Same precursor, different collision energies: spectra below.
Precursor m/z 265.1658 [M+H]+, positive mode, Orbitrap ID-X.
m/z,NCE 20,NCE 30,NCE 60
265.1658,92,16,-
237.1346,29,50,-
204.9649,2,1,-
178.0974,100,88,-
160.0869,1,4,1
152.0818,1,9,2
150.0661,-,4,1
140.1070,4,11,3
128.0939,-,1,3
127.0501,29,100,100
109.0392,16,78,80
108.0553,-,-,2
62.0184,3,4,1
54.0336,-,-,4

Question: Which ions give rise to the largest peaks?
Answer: 237.1346 C11H17N4O2+; 178.0974 C9H12N3O+; 140.1070 C8H14NO+; 109.0392 C5H5N2O+
Question: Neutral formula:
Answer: C13H20N4O2
Question: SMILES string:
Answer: Cn1ccc(C(=O)N2CCC(N3CCOCC3)C2)n1
